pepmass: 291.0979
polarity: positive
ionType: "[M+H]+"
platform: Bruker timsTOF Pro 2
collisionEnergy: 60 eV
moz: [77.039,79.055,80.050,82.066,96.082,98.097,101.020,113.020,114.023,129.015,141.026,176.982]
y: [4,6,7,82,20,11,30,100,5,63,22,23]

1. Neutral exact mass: 290.0901
2. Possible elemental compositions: C12H16F2N2O2S (+2.0 ppm), C8H15N6O4P (+4.8 ppm), C12H11FN6O2 (-7.3 ppm); 44 CHNOPSFCl formulas within 10 ppm
3. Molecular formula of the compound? C12H16F2N2O2S
4. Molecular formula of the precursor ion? C12H17F2N2O2S+
5. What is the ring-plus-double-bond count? 5
6. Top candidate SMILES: O=S(=O)(NCC1CCCNC1)c1c(F)cccc1F
